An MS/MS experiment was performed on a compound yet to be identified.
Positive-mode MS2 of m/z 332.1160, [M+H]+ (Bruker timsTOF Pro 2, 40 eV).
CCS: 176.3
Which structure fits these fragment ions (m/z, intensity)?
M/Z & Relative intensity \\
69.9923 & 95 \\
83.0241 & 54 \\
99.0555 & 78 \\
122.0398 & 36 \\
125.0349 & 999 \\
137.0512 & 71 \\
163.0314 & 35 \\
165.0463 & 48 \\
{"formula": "C15H14FN5O3", "smiles": "c1(-c2noc(C(C)NC(=O)Nc3cc(C)on3)n2)ccc(F)cc1", "name": "1-{1-[3-(4-fluorophenyl)-1,2,4-oxadiazol-5-yl]ethyl}-3-(5-methyl-1,2-oxazol-3-yl)urea"}
